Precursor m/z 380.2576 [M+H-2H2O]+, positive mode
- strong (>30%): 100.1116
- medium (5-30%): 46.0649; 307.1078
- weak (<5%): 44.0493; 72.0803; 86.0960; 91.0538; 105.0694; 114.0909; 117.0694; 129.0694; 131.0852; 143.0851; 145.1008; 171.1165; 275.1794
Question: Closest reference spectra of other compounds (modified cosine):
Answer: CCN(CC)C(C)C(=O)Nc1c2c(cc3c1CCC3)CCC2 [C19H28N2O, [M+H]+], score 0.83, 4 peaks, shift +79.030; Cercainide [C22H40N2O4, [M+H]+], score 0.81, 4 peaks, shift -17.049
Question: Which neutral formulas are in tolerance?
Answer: C19H38N5O3P (+0.5 ppm), C23H39F2NOS (-1.4 ppm), C25H37NO4 (-1.9 ppm), C17H39ClFN5O3 (-2.6 ppm), C18H37N7O2S (-3.6 ppm); 19 CHNOPSFCl formulas within 5 ppm
Question: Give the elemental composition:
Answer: C25H37NO4
Question: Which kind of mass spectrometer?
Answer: Orbitrap ID-X
Question: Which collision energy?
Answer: 30% (normalized)
